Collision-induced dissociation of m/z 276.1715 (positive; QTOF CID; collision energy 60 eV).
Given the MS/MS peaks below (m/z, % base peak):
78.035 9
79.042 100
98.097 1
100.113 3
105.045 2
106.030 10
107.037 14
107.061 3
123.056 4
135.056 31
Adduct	[M+H]+
Formula	C15H21N3O2
Smiles	C1(C)(C)CCN(C(=O)CCNC(=O)c2ccncc2)C1
